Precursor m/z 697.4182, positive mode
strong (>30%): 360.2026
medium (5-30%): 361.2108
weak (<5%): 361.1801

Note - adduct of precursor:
[2M+Na]+
Provide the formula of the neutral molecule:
C21H27N3O
Formula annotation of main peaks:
360.2026 C21H27N3NaO+
Which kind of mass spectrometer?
Bruker timsTOF Pro 2
Energy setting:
20 eV
CCS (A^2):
254.6
